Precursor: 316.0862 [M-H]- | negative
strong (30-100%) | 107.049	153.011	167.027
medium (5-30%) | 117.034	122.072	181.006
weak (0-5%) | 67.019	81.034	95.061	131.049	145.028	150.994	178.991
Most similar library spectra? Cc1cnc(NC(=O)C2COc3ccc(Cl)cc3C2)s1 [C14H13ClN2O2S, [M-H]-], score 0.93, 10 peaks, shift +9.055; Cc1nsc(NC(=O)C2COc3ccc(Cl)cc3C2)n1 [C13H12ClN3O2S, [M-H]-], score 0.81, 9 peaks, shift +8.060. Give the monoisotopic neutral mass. 317.0931. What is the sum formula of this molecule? C16H16ClN3O2. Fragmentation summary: 167.027 C9H8ClO-; 153.011 C8H6ClO-; 107.049 C7H7O-. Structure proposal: CCc1ncc(NC(=O)C2COc3ccc(Cl)cc3C2)cn1. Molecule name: 6-chloro-N-(2-ethylpyrimidin-5-yl)-3,4-dihydro-2H-1-benzopyran-3-carboxamide. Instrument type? Bruker timsTOF Pro 2. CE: 60 eV. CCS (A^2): 178.7.
